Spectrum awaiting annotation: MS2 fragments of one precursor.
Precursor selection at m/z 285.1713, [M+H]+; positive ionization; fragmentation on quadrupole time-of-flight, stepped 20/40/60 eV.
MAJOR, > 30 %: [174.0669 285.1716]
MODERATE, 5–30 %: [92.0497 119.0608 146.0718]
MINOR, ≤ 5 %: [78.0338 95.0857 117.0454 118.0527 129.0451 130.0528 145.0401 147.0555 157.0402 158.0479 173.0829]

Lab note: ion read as [M+H]+, so M = 285.1713 - 1.0073 = 284.1640 Da.
Formula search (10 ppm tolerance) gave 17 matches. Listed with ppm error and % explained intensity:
C8H22ClFN8 +0.1 ppm, 63%
C16H20N4O +1.1 ppm, 100%
C13H21FN4O2 -2.9 ppm, 23%
C14H25N2O2P -4.7 ppm, 23%
C9H17FN10 +6.5 ppm, 30%
Scoring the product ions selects C16H20N4O (mass error +1.1 ppm, RDBE 9).
Consistent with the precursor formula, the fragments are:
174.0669 C9H8N3O+, loss of C7H13N
158.0479 C9H6N2O+, loss of C7H15N2
146.0718 C8H8N3+, loss of C8H13NO
145.0401 C8H5N2O+, loss of C8H16N2
130.0528 C8H6N2+, loss of C8H15N2O
119.0608 C7H7N2+, loss of C9H14N2O
92.0497 C6H6N+, loss of C10H15N3O
Here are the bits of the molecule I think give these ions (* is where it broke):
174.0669 *C(=O)c1cn2cc(CN)ccc2n1
158.0479 *Cc1ccc2nc(C(*)=O)cn2c1
146.0718 *c1cn2cc(CN)ccc2n1
145.0401 *C(=O)c1cn2cc(*)ccc2n1
All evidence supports C16H20N4O with the connectivity NCc1ccc2nc(C(=O)N3CC4CCC3CC4)cn2c1.
